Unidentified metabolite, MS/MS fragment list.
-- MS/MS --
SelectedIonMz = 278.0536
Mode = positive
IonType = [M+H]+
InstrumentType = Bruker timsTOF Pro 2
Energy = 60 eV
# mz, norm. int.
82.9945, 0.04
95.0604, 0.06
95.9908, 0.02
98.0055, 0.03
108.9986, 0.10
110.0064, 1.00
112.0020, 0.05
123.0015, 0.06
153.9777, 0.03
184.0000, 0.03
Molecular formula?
C11H11N5S2
Substructure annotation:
thioether; thiophene; pyrazole
Give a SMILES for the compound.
c1csc(-c2nnc(SCCn3cccn3)[nH]2)c1
